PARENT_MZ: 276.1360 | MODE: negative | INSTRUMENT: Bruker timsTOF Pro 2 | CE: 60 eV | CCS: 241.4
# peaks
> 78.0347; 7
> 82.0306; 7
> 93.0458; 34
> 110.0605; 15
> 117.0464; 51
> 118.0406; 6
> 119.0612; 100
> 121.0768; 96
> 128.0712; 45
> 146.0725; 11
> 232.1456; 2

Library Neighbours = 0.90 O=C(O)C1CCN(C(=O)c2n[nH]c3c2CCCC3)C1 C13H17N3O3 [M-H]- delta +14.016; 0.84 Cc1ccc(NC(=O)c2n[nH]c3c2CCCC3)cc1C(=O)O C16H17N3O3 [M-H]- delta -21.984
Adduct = [M-H]-
Neutral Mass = 277.1426
Candidate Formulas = C11H20FN3O4 (-1.8 ppm), C14H19N3O3 (+2.3 ppm), C14H19F4N (-7.5 ppm), C11H23N3O3S (-9.9 ppm); 12 CHNOPSFCl formulas within 10 ppm
Formula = C14H19N3O3
Groups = carboxylic acid; amide; pyrazole
Smiles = O=C(NC1CCC(C(=O)O)C1)c1n[nH]c2c1CCCC2
Name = 3-(4,5,6,7-tetrahydro-1H-indazole-3-amido)cyclopentane-1-carboxylic acid
